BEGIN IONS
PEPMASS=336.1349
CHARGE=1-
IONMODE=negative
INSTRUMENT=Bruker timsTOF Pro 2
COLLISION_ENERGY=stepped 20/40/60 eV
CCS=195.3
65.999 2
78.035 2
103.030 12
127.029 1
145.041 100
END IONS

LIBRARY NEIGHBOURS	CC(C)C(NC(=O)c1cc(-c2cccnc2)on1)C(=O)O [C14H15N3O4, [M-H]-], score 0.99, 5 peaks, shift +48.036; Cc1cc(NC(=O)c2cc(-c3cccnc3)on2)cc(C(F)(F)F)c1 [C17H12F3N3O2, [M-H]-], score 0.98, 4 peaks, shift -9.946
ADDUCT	[M-H]-
NEUTRAL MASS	337.1426
CANDIDATE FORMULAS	C9H17F2N9O3 (-0.2 ppm), C19H19N3O3 (-1.4 ppm), C9H20ClF4N7 (+5.0 ppm), C16H26ClF2NS (-6.2 ppm), C16H29Cl2NS (+7.1 ppm); 50 CHNOPSFCl formulas within 10 ppm
FORMULA	C19H19N3O3
GROUPS	amide, phenol, benzene ring, pyridine
SMILES	CC(C)(C)c1ccc(O)c(NC(=O)c2cc(-c3cccnc3)on2)c1
